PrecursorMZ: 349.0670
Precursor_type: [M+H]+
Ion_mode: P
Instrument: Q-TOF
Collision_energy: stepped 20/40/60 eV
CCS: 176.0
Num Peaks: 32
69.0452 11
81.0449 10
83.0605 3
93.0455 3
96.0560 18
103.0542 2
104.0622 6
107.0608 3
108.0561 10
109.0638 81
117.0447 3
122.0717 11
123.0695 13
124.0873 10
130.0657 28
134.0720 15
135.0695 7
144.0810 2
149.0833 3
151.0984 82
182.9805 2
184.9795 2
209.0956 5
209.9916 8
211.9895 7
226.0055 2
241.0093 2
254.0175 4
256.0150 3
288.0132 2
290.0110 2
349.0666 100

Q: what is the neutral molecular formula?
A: C15H17BrN4O
Q: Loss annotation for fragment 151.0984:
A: C8H7BrO
Q: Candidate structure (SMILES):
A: Nc1ccnc(CN2CCOC(c3cccc(Br)c3)C2)n1
